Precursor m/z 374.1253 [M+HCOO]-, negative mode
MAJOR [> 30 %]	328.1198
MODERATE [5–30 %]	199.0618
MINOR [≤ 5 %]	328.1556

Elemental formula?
C19H15N5O
Write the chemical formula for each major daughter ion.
328.1198 C19H14N5O-, 199.0618 C10H7N4O-
Report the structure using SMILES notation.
O=C(NCc1ccnc(-n2ccnc2)c1)c1cncc2ccccc12
Instrument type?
Orbitrap ID-X
Collision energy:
20% (normalized)
